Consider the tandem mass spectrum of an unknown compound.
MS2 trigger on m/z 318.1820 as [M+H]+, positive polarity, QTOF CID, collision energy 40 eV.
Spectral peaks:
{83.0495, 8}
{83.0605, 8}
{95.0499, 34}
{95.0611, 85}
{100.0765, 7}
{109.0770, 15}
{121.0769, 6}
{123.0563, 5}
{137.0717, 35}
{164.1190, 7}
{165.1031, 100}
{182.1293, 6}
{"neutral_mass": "317.1739", "fragments": "165.1031 C9H13N2O+; 137.0717 C7H9N2O+; 109.0770 C6H9N2+; 95.0611 C5H7N2+; 95.0499 C6H7O+", "formula": "C17H23N3O3", "rdbe": "8", "smiles": "Cc1ccc(CCC(=O)NC2CCCOC2c2cnn(C)c2)o1"}
